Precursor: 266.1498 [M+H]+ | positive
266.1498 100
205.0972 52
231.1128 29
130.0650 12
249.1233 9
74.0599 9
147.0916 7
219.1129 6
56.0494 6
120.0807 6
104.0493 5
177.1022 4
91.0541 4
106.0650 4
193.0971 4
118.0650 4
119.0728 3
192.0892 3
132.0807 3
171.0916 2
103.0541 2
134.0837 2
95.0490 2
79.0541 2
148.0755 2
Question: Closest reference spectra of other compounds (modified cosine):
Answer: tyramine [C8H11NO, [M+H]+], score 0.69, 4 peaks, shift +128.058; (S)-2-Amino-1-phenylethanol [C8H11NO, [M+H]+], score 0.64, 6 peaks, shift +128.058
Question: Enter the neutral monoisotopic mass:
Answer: 265.1426
Question: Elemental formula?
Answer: C13H19N3O3
Question: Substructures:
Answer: lactam, alcohol, primary amine, aniline nitrogen, benzene ring, morpholine
Question: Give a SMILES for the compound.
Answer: NCC(O)CNc1ccc(N2CCOCC2=O)cc1
Question: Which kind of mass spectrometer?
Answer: Orbitrap ID-X, MSn scans merged into one pseudo-MS2
Question: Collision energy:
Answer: stepped or merged NCE 15/20/30/40/60
